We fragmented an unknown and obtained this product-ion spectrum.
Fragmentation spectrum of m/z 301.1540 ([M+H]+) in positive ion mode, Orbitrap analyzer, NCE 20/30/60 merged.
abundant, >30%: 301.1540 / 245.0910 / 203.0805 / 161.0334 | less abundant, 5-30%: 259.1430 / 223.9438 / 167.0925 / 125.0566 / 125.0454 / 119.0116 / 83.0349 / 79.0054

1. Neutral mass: 300.1465
2. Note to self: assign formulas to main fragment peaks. 259.1430 C10H20ClN6+; 245.0910 C8H14ClN6O+; 203.0805 C6H12ClN6+
3. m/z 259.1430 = C10H20ClN6+
4. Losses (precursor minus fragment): C2H2O (ketene) to 259.1430; C4H8 (butene) to 245.0910
5. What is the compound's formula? C12H21ClN6O
6. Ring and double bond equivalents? 5
7. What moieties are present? amide, aniline nitrogen, aryl chloride
8. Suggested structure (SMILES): C(C)(=O)NN(CCCC)c1nc(Cl)nc(NC(C)C)n1
